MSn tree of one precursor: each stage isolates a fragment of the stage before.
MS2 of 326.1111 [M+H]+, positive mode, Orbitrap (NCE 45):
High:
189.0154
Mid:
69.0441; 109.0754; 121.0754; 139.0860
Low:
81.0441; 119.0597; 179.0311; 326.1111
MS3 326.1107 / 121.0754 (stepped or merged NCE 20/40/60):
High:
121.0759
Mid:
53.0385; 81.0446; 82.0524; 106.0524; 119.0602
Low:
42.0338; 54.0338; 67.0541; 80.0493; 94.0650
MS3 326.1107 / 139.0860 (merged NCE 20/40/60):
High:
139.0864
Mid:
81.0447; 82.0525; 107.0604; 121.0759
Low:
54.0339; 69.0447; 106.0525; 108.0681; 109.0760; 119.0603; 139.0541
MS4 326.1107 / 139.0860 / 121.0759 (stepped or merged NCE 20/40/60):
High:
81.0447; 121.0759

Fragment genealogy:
C15H15F3N3O2+, minus C8H6F3NO2 gives C7H9N2+
Formula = C15H14F3N3O2
Name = 1-({1-[3-(trifluoromethoxy)benzoyl]azetidin-3-yl}methyl)-1H-imidazole
Smiles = O=C(c1cccc(OC(F)(F)F)c1)N1CC(Cn2ccnc2)C1
